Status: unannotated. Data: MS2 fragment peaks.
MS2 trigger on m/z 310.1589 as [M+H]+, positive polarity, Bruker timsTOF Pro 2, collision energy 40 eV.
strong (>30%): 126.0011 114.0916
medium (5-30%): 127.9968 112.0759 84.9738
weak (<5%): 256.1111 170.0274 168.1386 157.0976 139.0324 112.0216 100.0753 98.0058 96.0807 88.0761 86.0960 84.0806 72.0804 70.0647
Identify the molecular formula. C15H23N3O2S
Predicted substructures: amide, tertiary amine, morpholine
Predicted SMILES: C(C1CC1)N(CC1CN(C)CCO1)C(=O)c1csnc1C
